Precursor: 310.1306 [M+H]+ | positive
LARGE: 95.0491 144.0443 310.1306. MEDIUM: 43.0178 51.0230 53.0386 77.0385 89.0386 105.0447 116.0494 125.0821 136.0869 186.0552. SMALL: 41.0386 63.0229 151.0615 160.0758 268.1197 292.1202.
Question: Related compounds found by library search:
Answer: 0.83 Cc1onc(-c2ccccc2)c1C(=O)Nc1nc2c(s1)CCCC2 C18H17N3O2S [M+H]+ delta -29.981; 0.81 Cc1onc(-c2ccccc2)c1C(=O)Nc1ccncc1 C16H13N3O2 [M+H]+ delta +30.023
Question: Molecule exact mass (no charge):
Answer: 309.1226
Question: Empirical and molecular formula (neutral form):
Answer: C16H15N5O2
Question: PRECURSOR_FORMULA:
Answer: C16H16N5O2+
Question: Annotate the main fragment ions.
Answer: 186.0552 C11H8NO2+; 144.0443 C9H6NO+; 125.0821 C5H9N4+; 116.0494 C8H6N+; 77.0385 C6H5+
Question: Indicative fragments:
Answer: 77.0385 = phenyl
Question: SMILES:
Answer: Cc1onc(-c2ccccc2)c1C(=O)Nc1nncn1C1CC1
Question: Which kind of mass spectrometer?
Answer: Orbitrap ID-X, MSn scans merged into one pseudo-MS2
Question: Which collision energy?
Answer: merged NCE 20/30/40/60
